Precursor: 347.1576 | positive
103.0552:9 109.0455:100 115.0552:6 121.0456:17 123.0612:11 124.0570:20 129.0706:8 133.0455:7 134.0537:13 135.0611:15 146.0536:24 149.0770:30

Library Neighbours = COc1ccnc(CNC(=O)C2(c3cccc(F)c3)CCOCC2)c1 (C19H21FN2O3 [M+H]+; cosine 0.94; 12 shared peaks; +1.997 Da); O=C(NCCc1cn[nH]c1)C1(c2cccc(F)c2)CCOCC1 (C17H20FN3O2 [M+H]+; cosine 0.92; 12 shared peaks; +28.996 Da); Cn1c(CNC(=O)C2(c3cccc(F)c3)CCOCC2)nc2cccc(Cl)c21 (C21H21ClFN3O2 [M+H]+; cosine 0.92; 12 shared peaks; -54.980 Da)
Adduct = [M+H]+
Formula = C19H20F2N2O2
Smiles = CC(NC(=O)C1(c2cccc(F)c2)CCOCC1)c1ncccc1F
Name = 4-(3-fluorophenyl)-N-[(1R)-1-(3-fluoropyridin-2-yl)ethyl]oxane-4-carboxamide
Instrument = Bruker timsTOF Pro 2
Collision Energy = 60 eV
Ccs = 178.6
